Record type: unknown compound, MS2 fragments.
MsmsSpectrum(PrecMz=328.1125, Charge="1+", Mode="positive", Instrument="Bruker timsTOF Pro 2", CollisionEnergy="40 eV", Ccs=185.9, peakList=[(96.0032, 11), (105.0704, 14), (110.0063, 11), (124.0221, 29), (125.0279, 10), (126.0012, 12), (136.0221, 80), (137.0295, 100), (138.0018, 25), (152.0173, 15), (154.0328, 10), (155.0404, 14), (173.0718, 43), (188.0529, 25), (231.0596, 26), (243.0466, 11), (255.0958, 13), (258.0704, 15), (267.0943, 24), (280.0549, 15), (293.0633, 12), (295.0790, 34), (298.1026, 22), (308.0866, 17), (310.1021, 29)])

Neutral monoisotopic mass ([M+H]+): 328.1125 - 1.0073 = 327.1052 Da
Within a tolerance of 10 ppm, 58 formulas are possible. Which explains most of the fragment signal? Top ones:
C14H18FN3O3S -0.2 ppm, 96%
C8H19FN7O2PS +2.9 ppm, 98%
C17H17N3O2S +3.3 ppm, 98%
Candidate C17H17N3O2S preferred (+3.3 ppm, RDBE 11); candidates such as C8H19FN7O2PS achieve the same coverage only with more heteroatom kinds.
Fragment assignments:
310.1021 C17H16N3OS+, loss of water (H2O)
295.0790 C16H13N3OS+, loss of CH5O
173.0718 C10H9N2O+, loss of C7H9NOS
138.0018 C6H4NOS+, loss of C11H14N2O
137.0295 C7H7NS+, loss of C10H11N2O2
136.0221 C7H6NS+, loss of C10H12N2O2
124.0221 C6H6NS+, loss of C11H12N2O2
Product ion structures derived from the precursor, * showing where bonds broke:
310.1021 *CCCC(*)c1ncc(-c2nc(-c3ccc(CC)cc3)no2)s1
295.0790 *CCC(*)c1ncc(-c2nc(-c3ccc(CC)cc3)no2)s1
173.0718 *c1nc(-c2ccc(CC)cc2)no1
Confirmed: n1c(-c2ccc(CC)cc2)noc1-c1cnc(C2CCCO2)s1 (C17H17N3O2S).
